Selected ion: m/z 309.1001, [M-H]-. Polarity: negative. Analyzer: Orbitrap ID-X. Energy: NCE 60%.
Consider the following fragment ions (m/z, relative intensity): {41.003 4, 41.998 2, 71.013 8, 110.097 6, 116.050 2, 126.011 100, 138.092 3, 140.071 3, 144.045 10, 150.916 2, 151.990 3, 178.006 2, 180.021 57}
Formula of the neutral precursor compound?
C15H19ClN2O3
Q: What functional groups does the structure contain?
carboxylic acid; amide; secondary amine; benzene ring; aryl chloride
Inferred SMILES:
O=C(CC(NC1CCCC1)C(=O)O)Nc1cccc(Cl)c1
